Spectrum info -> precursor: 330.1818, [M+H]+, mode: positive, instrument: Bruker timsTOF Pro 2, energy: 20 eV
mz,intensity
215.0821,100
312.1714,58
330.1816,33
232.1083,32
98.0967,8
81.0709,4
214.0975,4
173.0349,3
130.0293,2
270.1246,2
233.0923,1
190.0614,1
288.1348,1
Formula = C18H23N3O3
Smiles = CC(C)n1nc(C(=O)NC2CCCCC2O)c2ccccc2c1=O
